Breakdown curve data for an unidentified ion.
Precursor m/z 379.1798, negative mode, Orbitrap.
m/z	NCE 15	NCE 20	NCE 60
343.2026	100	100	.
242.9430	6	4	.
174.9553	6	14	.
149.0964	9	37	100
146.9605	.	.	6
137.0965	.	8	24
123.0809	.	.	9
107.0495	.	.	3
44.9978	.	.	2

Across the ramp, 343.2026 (C20H27N2O3-) is the base peak at the low end and 149.0964 (C10H13O-) at the high end.
Adduct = [M+Cl]-
Fragments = 343.2026 C20H27N2O3-, 149.0964 C10H13O-, 137.0965 C9H13O-
Formula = C20H28N2O3
Smiles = c1(OCC(=O)NN=C2CC(=O)CC(C)(C)C2)cc(C)ccc1C(C)C
